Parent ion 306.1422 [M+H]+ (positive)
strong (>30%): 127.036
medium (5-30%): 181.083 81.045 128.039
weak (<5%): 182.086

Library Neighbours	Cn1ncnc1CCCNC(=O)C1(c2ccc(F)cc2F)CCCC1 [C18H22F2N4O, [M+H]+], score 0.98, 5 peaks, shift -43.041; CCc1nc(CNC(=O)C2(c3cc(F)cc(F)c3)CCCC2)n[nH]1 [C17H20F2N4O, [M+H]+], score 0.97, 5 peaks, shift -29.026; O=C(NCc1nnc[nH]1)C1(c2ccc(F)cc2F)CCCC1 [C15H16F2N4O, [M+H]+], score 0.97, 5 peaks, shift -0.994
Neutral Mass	305.1340
Formula	C16H17F2N3O
Rdbe	9
Smiles	O=C(NCc1ncc[nH]1)C1(c2ccc(F)cc2F)CCCC1
Instrument	Bruker timsTOF Pro 2
Collision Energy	40 eV
Ccs	171.2
